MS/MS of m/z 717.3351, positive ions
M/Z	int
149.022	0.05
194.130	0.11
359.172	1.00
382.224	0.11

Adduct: [2M+H]+
Formula: C18H22N4O4
Precursor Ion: C36H45N8O8+
Fragments: 359.172 C18H23N4O4+, 194.130 C10H16N3O+, 149.022 C8H5O3+
Smiles: Cn1c(CC2CCCCC2NC(=O)c2cccc3c2OCO3)n[nH]c1=O
Instrument: Bruker timsTOF Pro 2
Collision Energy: 20/40/60 eV combined
Ccs: 258.3
